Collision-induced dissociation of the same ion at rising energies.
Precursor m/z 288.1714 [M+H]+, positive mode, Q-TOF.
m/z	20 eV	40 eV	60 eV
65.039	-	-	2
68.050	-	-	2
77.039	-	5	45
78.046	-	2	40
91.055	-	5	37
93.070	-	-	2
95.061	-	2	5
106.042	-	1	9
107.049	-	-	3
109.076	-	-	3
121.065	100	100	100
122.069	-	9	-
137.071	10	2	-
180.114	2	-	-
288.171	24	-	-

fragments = 121.065 C8H9O+, 91.055 C7H7+, 78.046 C6H6+, 77.039 C6H5+
formula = C16H21N3O2
smiles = COc1ccc(CN(C)C(=O)CCc2cnn(C)c2)cc1
